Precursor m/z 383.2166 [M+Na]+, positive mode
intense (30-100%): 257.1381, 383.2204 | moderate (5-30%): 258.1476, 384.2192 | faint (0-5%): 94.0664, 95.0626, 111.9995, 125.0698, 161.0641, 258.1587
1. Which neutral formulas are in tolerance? C18H28N6O2 (0.0 ppm), C20H37ClOS (+5.6 ppm), C16H27F3N6 (+6.8 ppm), C18H33FN2O2S (+7.5 ppm); 26 CHNOPSFCl formulas within 10 ppm
2. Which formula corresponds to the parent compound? C18H28N6O2
3. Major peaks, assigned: 257.1381 C12H18N4NaO+
4. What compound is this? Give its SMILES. Cc1nn(C)c(C)c1C1C(NCc2noc(C(C)(C)C)n2)CC(=O)N1C
5. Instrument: Bruker timsTOF Pro 2
6. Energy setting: 20/60 eV combined
7. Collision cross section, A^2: 203.3
